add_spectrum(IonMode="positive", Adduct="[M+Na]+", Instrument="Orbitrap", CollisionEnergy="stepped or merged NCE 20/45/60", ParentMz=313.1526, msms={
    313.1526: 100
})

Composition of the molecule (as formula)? C16H22N2O3
Precursor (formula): C16H22N2NaO3+
How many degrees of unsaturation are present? 7
